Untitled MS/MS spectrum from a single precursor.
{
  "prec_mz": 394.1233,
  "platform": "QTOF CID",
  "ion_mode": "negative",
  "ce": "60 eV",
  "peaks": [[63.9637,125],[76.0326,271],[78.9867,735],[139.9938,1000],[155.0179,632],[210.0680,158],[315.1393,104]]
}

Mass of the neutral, [M-H]- basis: 394.1233 + 1.0073 = 395.1306 Da
With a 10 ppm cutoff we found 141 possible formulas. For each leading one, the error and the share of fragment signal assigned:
C21H21N3O3S +0.5 ppm, 100%
C11H19F2N9O3S +1.6 ppm, 100%
C18H22FN3O4S -2.4 ppm, 100%
Result: C21H21N3O3S (+0.5 ppm, RDBE 13). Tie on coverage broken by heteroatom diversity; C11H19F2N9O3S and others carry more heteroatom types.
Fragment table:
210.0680 C12H8N3O-, loss of C9H12O2S
155.0179 C7H7O2S-, loss of C14H13N3O
78.9867 CH3O2S-, loss of C20H17N3O
76.0326 C6H4-, loss of C15H16N3O3S
63.9637 O2S-, loss of C21H20N3O
Interpreted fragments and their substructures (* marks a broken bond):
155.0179 *c1ccc(S(C)(=O)=O)cc1
78.9867 *S(C)(=O)=O
Hence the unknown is CS(=O)(=O)c1ccc(C(=O)Nc2ccc(-c3cn4c(n3)CCCC4)cc2)cc1, corresponding to C21H21N3O3S.
